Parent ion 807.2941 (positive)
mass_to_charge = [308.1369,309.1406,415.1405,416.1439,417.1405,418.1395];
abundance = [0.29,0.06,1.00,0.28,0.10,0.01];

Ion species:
[2M+Na]+
Mass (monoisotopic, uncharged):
392.1518
Composition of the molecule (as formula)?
C18H24N4O4S
Q: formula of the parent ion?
C36H48N8NaO8S2+
Major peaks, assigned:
308.1369 C16H19N3NaO2+
Q: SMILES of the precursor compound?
COc1ccc(C)cc1CNC(=O)C1c2cnn(C)c2CCN1S(C)(=O)=O
Instrument:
Bruker timsTOF Pro 2
Collision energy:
60 eV
Collision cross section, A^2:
277.5
